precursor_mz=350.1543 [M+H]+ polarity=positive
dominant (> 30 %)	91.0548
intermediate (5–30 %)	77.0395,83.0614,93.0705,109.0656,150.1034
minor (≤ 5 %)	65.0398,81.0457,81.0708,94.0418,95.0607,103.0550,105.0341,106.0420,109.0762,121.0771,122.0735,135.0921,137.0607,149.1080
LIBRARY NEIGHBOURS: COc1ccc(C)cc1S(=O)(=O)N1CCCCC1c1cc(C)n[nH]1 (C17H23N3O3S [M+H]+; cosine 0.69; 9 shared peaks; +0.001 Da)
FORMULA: C17H23N3O3S
PRECURSOR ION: C17H24N3O3S+
RDBE: 8
GROUPS: methoxy; sulfonamide; benzene ring; piperidine; pyrazole
NAME: 1-(2-methoxy-5-methylbenzenesulfonyl)-2-(1-methyl-1H-pyrazol-5-yl)piperidine
SMILES: COc1ccc(C)cc1S(=O)(=O)N1CCCCC1c1ccnn1C
INSTRUMENT: Bruker timsTOF Pro 2
COLLISION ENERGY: 60 eV
CCS: 178.5
